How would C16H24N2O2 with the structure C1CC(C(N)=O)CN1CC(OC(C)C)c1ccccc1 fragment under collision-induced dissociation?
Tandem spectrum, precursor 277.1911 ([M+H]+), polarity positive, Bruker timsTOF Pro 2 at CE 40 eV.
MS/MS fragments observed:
mz_array = [91.0541, 103.0545, 105.0702, 115.0544, 117.0704, 129.0703, 130.0661, 132.0822, 143.0731, 144.0816, 156.0821, 157.0894, 170.0970, 172.1129, 200.1074, 217.1338];
intensity_array = [7, 7, 6, 7, 4, 4, 15, 6, 6, 26, 5, 11, 100, 90, 6, 13];
ann = ["C7H7+", "C8H7+", "C8H9+", "C9H7+", "C9H9+", "C10H9+", "C9H8N+", "C9H10N+", "C10H9N+", "C10H10N+", "C11H10N+", "C11H11N+", "C12H12N+", "C12H14N+", "C13H14NO+", "C13H17N2O+"]
